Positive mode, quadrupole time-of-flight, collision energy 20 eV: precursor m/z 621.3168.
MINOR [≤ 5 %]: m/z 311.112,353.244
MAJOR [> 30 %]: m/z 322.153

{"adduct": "[2M+Na]+", "formula": "C17H21N3O2", "fragments": "322.153 C17H21N3NaO2+"}
